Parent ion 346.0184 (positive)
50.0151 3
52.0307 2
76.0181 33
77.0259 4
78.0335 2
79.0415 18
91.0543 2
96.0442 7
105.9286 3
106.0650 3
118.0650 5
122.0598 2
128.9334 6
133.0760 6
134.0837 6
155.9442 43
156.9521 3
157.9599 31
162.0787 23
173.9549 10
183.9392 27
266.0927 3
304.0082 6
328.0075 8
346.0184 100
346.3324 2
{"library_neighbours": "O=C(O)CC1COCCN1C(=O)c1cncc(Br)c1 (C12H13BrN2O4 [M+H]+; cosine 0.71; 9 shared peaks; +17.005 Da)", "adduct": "[M+H]+", "formula": "C15H12BrN3O2", "smiles": "O=C1CCc2cc(NC(=O)c3cncc(Br)c3)ccc2N1", "name": "5-BROMO-N-(2-OXO-1,2,3,4-TETRAHYDROQUINOLIN-6-YL)PYRIDINE-3-CARBOXAMIDE", "instrument": "Orbitrap ID-X, MSn scans merged into one pseudo-MS2", "collision_energy": "merged NCE 20/40/45/60"}
